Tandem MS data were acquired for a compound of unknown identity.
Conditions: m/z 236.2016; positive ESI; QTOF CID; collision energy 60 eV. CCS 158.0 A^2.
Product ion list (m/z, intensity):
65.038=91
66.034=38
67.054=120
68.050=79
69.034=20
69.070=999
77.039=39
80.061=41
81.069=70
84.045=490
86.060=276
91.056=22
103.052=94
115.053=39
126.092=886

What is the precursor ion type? [M+H-NH3]+. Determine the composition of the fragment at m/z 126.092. C7H12NO+. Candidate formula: C15H28N2O. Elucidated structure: CCC1CCC(N(C(=O)CCCN)C2CC2)CC1.
